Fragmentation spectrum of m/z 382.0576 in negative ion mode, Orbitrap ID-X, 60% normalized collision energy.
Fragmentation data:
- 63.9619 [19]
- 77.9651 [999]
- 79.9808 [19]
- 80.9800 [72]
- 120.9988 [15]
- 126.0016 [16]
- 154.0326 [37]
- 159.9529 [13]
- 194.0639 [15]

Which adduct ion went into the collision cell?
[M-H]-
Anyone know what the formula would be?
C12H21N3O5S3
Deduced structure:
CCNC1CN(CCCOC)S(=O)(=O)c2sc(S(N)(=O)=O)cc21
What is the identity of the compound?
Brinzolamide
